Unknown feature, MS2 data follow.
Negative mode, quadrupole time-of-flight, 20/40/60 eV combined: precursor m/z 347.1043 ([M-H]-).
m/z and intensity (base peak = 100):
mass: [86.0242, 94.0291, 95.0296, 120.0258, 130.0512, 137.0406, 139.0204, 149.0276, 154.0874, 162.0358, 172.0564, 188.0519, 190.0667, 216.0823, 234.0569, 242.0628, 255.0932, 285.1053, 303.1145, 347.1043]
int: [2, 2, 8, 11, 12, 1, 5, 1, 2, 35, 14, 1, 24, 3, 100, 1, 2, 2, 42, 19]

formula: C17H17FN2O5
groups: carboxylic acid; amide; benzene ring; morpholine; aryl fluoride
smiles: O=C(O)C1COCCN1C(=O)CCc1ncc(-c2ccc(F)cc2)o1
